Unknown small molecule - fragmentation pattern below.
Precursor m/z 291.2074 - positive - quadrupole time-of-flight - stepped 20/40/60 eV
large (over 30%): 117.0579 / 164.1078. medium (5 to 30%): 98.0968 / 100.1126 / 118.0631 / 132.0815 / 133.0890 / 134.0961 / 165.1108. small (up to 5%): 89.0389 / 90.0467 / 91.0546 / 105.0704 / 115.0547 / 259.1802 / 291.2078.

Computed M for [M+H]+: 291.2074 - 1.0073 = 290.2001
Of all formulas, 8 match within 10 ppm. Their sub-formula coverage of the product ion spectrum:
C17H26N2O2 +2.4 ppm, 87%
C12H27ClN6 +5.3 ppm, 52%
C10H23FN8O +7.7 ppm, 36%
With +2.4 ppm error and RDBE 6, C17H26N2O2 fits the fragments better than the alternatives.
Peak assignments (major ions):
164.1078 C10H14NO+, loss of C7H13NO
134.0961 C9H12N+, loss of C8H15NO2
133.0890 C9H11N+, loss of C8H16NO2
132.0815 C9H10N+, loss of C8H17NO2
117.0579 C8H7N+, loss of C9H20NO2
105.0704 C8H9+, loss of C9H18N2O2
100.1126 C6H14N+, loss of C11H13NO2
98.0968 C6H12N+, loss of C11H15NO2
91.0546 C7H7+, loss of C10H20N2O2; benzyl/tropylium
Our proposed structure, COCc1cccc(NC(C)C(=O)N2CCC(C)CC2)c1, matches the formula C17H26N2O2.
